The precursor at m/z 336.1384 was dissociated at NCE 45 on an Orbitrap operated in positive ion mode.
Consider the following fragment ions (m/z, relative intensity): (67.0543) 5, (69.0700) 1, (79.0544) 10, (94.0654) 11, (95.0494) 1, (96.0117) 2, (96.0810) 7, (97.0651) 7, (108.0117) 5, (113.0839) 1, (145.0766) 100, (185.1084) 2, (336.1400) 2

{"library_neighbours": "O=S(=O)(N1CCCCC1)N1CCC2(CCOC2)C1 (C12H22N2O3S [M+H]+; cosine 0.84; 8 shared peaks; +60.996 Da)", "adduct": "[M+H]+", "neutral_mass": "335.1304", "candidate_formulas": "C14H15F2N7O (+1.5 ppm), C16H21N3O3S (+2.3 ppm), C13H20ClF2N5O (-3.9 ppm), C13H25ClF3NOS (+4.1 ppm), C17H14FN7 (+4.9 ppm); 28 CHNOPSFCl formulas within 5 ppm", "formula": "C16H21N3O3S", "fragments": "145.0766 C9H9N2+, 94.0654 C6H8N+, 79.0544 C6H7+", "groups": "alcohol, sulfonamide, benzene ring, imidazole", "smiles": "CS(=O)(=O)NC1CC(Cn2ccnc2-c2ccccc2)CC1O"}
